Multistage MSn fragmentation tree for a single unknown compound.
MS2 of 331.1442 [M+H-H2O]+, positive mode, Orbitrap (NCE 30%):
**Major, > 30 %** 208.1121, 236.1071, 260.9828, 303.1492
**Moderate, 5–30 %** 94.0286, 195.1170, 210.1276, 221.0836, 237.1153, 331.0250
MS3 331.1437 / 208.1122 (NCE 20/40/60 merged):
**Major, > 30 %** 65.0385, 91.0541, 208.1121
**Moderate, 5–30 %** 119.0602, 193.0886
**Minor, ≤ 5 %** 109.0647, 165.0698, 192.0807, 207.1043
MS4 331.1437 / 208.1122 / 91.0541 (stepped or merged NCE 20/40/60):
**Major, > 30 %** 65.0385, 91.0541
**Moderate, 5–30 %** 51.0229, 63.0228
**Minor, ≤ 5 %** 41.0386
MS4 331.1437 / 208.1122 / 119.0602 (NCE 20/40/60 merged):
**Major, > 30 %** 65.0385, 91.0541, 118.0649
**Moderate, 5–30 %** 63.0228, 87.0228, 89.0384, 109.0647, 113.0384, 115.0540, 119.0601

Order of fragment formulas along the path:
C21H19N2O2+, minus C6H5NO2 gives C15H14N+, minus C8H7N gives C7H7+
Q: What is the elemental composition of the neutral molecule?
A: C21H20N2O3
Q: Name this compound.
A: N'-(2-furylmethylene)-2-hydroxy-2,2-bis(4-methylphenyl)acetohydrazide
Q: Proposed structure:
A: Cc1ccc(C(O)(C(=O)NN=Cc2ccco2)c2ccc(C)cc2)cc1
